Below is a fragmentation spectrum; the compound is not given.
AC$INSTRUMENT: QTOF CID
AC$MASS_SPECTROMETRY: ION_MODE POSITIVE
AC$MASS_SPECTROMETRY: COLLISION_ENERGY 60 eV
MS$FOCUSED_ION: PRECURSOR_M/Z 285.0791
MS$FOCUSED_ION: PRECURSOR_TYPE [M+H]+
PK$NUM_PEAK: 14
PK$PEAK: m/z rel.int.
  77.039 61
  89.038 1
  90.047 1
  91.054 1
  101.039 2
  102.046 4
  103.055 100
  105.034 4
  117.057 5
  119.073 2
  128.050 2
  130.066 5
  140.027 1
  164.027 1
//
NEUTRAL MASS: 284.0716
FORMULA: C16H13ClN2O
SMILES: Clc1ccccc1NCc1coc(-c2ccccc2)n1
